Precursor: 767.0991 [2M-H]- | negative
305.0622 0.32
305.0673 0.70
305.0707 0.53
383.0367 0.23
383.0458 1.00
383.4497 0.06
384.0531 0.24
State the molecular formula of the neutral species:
C14H16ClF3N2O3S
Structure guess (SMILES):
Clc1ccc(NC(=O)C2CCCN(S(C)(=O)=O)C2)cc1C(F)(F)F
Which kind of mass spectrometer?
Bruker timsTOF Pro 2
Collision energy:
20/40/60 eV combined
CCS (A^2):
254.0
